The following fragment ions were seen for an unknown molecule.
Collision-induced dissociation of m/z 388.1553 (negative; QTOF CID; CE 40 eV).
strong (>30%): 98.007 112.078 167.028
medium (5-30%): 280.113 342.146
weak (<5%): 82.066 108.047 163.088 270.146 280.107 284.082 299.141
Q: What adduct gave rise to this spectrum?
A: [M+HCOO]-
Q: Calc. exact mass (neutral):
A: 343.1566
Q: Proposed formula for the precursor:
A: C16H26N3O6S-
Q: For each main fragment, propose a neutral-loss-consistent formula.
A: 167.028 C7H7N2OS-, 112.078 C6H10NO-, 98.007 C4H4NS-
Q: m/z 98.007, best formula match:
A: C4H4NS-
Q: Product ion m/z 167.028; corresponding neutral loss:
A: C9H19NO5
Q: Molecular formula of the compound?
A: C15H25N3O4S
Q: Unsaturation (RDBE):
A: 5
Q: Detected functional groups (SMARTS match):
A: alcohol, urea, thiazole
Q: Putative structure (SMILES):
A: Cc1cnc(C(C)NC(=O)NCC2(OCCO)CCOCC2)s1
Q: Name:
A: 1-{[4-(2-hydroxyethoxy)oxan-4-yl]methyl}-3-[1-(5-methyl-1,3-thiazol-2-yl)ethyl]urea
